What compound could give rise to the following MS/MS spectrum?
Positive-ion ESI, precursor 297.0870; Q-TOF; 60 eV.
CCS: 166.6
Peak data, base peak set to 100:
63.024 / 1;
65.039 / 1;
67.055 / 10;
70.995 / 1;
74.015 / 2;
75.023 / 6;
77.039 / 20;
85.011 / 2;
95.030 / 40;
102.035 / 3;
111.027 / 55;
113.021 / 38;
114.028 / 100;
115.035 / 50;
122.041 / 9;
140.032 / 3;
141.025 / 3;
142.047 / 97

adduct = [M+H]+
formula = C14H14F2N2OS
smiles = O=C(CNc1cc(F)cc(F)c1)NCCc1cccs1
